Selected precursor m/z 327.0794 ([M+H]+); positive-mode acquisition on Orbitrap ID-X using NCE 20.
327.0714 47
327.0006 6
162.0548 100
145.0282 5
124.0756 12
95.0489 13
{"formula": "C17H14N2O3S", "fragments": "162.0548 C9H8NO2+, 145.0282 C9H5O2+, 124.0756 C7H10NO+, 95.0489 C6H7O+", "smiles": "COc1cccc(NC(=S)NC(=O)c2cc3ccccc3o2)c1", "name": "N-[(3-methoxyphenyl)carbamothioyl]-1-benzofuran-2-carboxamide"}
